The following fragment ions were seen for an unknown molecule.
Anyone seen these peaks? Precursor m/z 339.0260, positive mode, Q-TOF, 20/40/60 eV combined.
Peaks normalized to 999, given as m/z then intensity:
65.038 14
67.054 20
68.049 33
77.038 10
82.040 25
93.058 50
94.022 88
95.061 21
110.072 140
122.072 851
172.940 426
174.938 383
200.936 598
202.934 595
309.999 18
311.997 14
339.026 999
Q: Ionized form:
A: [M+H]+
Q: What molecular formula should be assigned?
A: C13H12BrFN4O
Q: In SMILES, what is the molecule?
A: c12nnc(CNC(=O)c3cc(F)cc(Br)c3)n1CCC2
